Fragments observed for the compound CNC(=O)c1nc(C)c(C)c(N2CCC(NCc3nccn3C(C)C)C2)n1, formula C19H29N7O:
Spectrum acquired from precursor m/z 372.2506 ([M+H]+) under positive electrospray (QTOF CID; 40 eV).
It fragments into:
<mz>372.251</mz><i>7</i>; <mz>330.203</mz><i>3</i>; <mz>262.167</mz><i>100</i>; <mz>250.166</mz><i>6</i>; <mz>244.156</mz><i>9</i>; <mz>233.140</mz><i>12</i>; <mz>205.110</mz><i>7</i>; <mz>203.129</mz><i>4</i>; <mz>193.109</mz><i>4</i>; <mz>181.109</mz><i>4</i>; <mz>175.099</mz><i>15</i>; <mz>174.102</mz><i>3</i>; <mz>163.099</mz><i>2</i>; <mz>123.092</mz><i>74</i>; <mz>111.093</mz><i>4</i>; <mz>81.045</mz><i>35</i>
Collision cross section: 190.8
